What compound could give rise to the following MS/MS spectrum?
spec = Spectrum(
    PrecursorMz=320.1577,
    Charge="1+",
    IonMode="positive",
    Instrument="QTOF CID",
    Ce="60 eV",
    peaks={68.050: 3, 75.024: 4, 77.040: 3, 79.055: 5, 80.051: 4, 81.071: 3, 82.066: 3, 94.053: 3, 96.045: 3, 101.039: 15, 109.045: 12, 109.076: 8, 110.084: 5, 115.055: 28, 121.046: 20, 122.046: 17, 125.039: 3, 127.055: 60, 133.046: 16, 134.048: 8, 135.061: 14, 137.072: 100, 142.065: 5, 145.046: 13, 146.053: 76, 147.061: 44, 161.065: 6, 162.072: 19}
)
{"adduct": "[M+H]+", "neutral_mass": "319.1496", "precursor_ion": "C17H20F2N3O+", "fragments": "147.061 C10H8F+; 137.072 C7H9N2O+; 122.046 C6H6N2O+", "formula": "C17H19F2N3O", "rdbe": "9", "groups": "amide; benzene ring; pyrrolidine; pyrazole; aryl fluoride", "name": "4-[3-fluoro-3-(4-fluorophenyl)pyrrolidine-1-carbonyl]-1,3,5-trimethyl-1H-pyrazole", "smiles": "Cc1nn(C)c(C)c1C(=O)N1CCC(F)(c2ccc(F)cc2)C1"}
